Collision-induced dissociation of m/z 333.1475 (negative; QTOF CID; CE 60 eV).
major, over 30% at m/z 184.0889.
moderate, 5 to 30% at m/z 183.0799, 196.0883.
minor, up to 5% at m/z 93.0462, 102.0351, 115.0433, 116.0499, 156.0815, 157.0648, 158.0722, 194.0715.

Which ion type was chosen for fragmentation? [M-H]-
Predicted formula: C18H18N6O
Structure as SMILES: Cc1nnccc1C(=O)N1CCCC1c1nc(-c2ccccc2)n[nH]1
